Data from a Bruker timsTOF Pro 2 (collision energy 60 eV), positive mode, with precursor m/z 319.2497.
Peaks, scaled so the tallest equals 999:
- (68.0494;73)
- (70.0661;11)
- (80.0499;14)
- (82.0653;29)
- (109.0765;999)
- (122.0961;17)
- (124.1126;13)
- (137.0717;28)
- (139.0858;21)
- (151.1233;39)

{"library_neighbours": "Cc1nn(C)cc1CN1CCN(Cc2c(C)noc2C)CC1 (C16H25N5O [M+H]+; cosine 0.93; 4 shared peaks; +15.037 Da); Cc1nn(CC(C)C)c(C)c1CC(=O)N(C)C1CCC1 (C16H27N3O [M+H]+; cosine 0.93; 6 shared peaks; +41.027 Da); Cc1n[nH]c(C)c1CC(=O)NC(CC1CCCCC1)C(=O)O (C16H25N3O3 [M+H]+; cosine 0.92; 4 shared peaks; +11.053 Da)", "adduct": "[M+H]+", "neutral_mass": "318.2420", "candidate_formulas": "C18H30N4O (+1.5 ppm), C18H38S2 (+2.9 ppm), C17H35ClN2O (-4.3 ppm), C17H34O5 (+5.7 ppm), C18H35FOS (+9.9 ppm); 9 CHNOPSFCl formulas within 10 ppm", "formula": "C18H30N4O", "groups": "amide; tertiary amine; pyrrolidine; pyrazole", "smiles": "CC(C)n1nc(C)c(CC(=O)NCC2CCN(C3CC3)C2)c1C"}
